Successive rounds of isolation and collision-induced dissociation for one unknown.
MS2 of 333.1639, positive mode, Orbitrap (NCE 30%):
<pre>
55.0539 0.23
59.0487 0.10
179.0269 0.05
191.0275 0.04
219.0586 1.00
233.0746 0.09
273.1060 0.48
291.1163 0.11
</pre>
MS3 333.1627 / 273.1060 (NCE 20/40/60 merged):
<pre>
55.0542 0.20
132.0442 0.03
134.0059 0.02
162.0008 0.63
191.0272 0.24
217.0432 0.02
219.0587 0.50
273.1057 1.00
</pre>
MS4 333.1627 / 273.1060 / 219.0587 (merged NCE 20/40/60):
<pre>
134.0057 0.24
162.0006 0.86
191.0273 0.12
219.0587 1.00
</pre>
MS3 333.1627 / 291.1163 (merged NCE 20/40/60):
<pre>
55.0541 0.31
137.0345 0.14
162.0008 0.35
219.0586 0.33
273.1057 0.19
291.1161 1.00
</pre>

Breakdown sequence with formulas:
C18H25N2O2S+, minus C3H8O gives C15H17N2OS+, minus C4H6 gives C11H11N2OS+
C18H25N2O2S+, minus C3H6 gives C15H19N2O2S+
So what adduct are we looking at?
[M+H]+
What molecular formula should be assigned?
C18H24N2O2S
Structure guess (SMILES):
CC(C)(C)C1CCc2c(sc(NC(=O)C3CCCO3)c2C#N)C1
